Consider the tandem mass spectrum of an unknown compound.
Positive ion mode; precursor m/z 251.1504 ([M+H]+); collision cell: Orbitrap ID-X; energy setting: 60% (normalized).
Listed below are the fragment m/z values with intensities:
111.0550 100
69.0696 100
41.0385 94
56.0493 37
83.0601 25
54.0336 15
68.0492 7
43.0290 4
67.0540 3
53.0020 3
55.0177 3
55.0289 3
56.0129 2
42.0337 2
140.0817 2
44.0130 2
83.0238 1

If [M+H]+ is correct, the neutral compound is 251.1504 - 1.0073 = 250.1431 Da.
Against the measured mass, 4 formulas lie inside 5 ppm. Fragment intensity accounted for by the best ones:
C12H18N4O2 +0.6 ppm, 100%
C12H26OS2 +2.5 ppm, 48%
C9H19FN4O3 -4.0 ppm, 74%
C7H19ClN8 +4.0 ppm, 72%
Given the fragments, C12H18N4O2 is the most plausible formula (+0.6 ppm; RDBE 6).
Annotated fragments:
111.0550 C5H7N2O+, loss of C7H12N2O
83.0601 C4H7N2+, loss of C8H12N2O2
69.0696 C5H9+, loss of C7H10N4O2
68.0492 C4H6N+, loss of C8H13N3O2
56.0493 C3H6N+, loss of C9H13N3O2
54.0336 C3H4N+, loss of C9H15N3O2
43.0290 CH3N2+, loss of C11H16N2O2
41.0385 C3H5+, loss of C9H14N4O2
Which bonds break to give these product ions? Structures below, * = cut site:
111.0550 *c1nc(C2CC2)no1
69.0696 *C1CCCC1
Note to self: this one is O=C(NCc1nc(C2CC2)no1)NC1CCCC1, C12H18N4O2.
